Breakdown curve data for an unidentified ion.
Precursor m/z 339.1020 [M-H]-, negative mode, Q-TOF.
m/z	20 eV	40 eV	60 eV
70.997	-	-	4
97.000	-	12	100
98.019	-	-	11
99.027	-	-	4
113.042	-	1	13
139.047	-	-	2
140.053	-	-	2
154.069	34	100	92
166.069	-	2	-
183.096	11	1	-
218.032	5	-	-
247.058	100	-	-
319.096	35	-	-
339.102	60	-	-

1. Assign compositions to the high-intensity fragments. 319.096 C13H20FN2O2S2-, 247.058 C9H15N2O2S2-, 183.096 C9H15N2S-, 154.069 C8H12NS-
2. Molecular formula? C13H22F2N2O2S2
3. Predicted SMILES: CC(F)(F)CCS(=O)(=O)NCCc1nc(C(C)(C)C)cs1
